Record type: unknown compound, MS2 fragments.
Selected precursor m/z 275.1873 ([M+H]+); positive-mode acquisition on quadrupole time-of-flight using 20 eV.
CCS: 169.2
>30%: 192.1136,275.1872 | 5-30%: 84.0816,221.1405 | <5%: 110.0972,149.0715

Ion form [M+H]+; neutral M computed as 275.1873 - 1.0073 = 274.1800.
With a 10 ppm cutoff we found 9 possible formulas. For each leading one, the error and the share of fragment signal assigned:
C12H23FN4O2 -1.8 ppm, 8%
C15H22N4O +2.4 ppm, 100%
C15H30S2 +4.1 ppm, 8%
C8H19FN10 +8.0 ppm, 8%
Under C15H22N4O, m/z 192.1136 reads as C10H14N3O+; under C15H30S2 it has no valid formula.
Best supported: C15H22N4O, mass error +2.4 ppm, RDBE 7.
Given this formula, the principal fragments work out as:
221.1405 C11H17N4O+, loss of C4H6
192.1136 C10H14N3O+, loss of C5H9N
149.0715 C8H9N2O+, loss of C7H14N2
84.0816 C5H10N+, loss of C10H13N3O
Observed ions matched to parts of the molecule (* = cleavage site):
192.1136 *CCNC(=O)c1cncnc1C(C)C
149.0715 *C(=O)c1cncnc1C(C)C
84.0816 *N1CC=CCC1
ID: CC(C)c1ncncc1C(=O)NCCN1CC=CCC1  FORMULA: C15H22N4O
